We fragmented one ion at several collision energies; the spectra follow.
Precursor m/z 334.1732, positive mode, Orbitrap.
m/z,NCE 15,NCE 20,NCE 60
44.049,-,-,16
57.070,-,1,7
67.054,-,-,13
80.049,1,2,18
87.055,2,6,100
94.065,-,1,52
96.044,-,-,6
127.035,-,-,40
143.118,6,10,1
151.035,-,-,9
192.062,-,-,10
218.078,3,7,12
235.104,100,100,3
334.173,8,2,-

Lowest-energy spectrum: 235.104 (C13H13F2N2+) on top. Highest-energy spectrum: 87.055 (C3H7N2O+) on top.
How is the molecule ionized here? [M+H]+
Can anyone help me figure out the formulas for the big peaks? 235.104 C13H13F2N2+; 218.078 C13H10F2N+; 192.062 C11H8F2N+; 127.035 C7H5F2+; 94.065 C6H8N+; 87.055 C3H7N2O+; 80.049 C5H6N+; 44.049 C2H6N+
What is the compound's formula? C18H21F2N3O
Structure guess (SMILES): CC(C)(C)NC(=O)N1CCn2cccc2C1c1ccc(F)c(F)c1
